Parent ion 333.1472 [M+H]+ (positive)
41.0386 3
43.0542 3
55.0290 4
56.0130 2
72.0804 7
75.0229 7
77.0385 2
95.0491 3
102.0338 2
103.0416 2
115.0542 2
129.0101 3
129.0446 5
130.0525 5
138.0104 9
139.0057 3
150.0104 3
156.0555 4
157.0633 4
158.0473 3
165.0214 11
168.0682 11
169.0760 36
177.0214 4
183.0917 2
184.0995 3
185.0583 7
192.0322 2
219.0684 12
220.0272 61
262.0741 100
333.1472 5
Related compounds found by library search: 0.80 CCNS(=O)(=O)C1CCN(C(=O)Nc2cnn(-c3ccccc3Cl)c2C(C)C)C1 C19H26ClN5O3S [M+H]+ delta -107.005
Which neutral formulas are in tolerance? C11H22F2N2O7 (+1.3 ppm), C17H21ClN4O (-1.4 ppm), C12H18F2N6O3 (-2.8 ppm), C14H21F5O3 (-3.5 ppm), C13H27F2O3PS (+3.8 ppm); 30 CHNOPSFCl formulas within 5 ppm
Elemental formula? C17H21ClN4O
Q: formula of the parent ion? C17H22ClN4O+
What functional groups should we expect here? urea; benzene ring; pyrazole; aryl chloride
Deduced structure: CC1CN(C(=O)Nc2cnn(-c3ccccc3Cl)c2C(C)C)C1
MS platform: Orbitrap ID-X, MSn scans merged into one pseudo-MS2
Energy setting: stepped or merged NCE 20/30/40/60
